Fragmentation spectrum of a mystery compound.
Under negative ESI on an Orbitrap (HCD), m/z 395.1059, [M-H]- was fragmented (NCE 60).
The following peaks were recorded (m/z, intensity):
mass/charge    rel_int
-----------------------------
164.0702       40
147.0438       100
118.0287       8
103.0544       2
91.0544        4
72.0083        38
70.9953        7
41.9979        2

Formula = C21H20N2O4S
Groups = carboxylic acid, amide, methoxy, benzene ring, thiazole
Smiles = COc1ccccc1-c1nc(CC(=O)NC(Cc2ccccc2)C(=O)O)cs1
